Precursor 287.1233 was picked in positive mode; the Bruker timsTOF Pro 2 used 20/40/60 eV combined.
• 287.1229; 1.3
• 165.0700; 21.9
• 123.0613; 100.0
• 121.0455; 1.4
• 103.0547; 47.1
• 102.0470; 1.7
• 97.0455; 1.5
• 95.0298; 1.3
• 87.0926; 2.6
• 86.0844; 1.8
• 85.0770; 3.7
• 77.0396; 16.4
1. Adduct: [M+H]+
2. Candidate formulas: C13H19FN2O2S (+3.1 ppm), C12H24ClFO2S (-3.3 ppm), C12H21ClF2O3 (+4.5 ppm), C13H22N2OS2 (-4.7 ppm); 32 CHNOPSFCl formulas within 10 ppm
3. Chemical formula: C13H19FN2O2S
4. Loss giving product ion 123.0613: C5H12N2O2S
5. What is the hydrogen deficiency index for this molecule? 5
6. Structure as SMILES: CC(c1ccc(F)cc1)N1CCN(S(C)(=O)=O)CC1
